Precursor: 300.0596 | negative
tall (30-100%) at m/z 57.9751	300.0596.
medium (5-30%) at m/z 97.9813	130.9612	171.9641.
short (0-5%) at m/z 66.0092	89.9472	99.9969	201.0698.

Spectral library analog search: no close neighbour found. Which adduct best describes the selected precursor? [M-H]-. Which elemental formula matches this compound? C10H15N5O2S2. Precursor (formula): C10H14N5O2S2-. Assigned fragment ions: 171.9641 C4H2N3OS2-, 130.9612 C2HN3S2-, 97.9813 C2N3S-, 57.9751 CNS-. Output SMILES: NC(=O)C1CCN(C(=O)CSc2nnc(N)s2)CC1. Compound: 1-{[(5-amino-1,3,4-thiadiazol-2-yl)sulfanyl]acetyl}piperidine-4-carboxamide. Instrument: Orbitrap ID-X. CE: NCE 20.
